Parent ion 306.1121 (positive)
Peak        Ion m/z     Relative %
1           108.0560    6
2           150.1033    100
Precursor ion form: [M+H]+. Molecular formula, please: C14H16ClN5O. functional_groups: amide, pyridine, aryl chloride. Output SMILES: O=C(NCCc1nnc2n1CCCC2)c1ccc(Cl)cn1. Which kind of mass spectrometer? Bruker timsTOF Pro 2. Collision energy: 40 eV. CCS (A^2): 171.9.
